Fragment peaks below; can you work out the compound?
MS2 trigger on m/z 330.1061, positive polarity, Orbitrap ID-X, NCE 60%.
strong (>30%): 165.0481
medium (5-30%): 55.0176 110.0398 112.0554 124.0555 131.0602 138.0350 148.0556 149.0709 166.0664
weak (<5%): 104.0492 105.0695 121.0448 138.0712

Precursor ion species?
[M+H]+
Which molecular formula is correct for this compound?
C17H16FN3OS
Give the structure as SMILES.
Cc1cc(C)c(C#N)c(SCCC(=O)Nc2ccc(F)cc2)n1
